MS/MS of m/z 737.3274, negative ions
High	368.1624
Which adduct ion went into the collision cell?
[2M-H]-
Which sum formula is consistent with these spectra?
C20H23N3O4
MS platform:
Bruker timsTOF Pro 2
Collision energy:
20 eV
CCS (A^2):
240.1
